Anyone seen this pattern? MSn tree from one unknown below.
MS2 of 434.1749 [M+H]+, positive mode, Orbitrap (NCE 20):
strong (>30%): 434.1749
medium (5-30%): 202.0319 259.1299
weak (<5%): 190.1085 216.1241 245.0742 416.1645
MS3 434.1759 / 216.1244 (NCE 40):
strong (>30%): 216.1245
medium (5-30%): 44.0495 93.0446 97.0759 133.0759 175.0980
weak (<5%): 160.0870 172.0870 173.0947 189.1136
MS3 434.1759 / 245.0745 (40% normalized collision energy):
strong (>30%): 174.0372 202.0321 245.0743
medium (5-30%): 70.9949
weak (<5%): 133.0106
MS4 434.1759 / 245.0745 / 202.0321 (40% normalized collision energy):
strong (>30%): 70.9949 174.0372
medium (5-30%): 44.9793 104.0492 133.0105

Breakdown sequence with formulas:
C22H24N7OS+, minus C11H10N2OS gives C11H14N5+
C22H24N7OS+, minus C9H11N5 gives C13H13N2OS+, minus C2H5N gives C11H8NOS+
1. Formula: C22H23N7OS
2. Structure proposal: Cc1cc(C)n(-c2cc(NCCNC(=O)c3sc(-c4ccccc4)nc3C)ncn2)n1
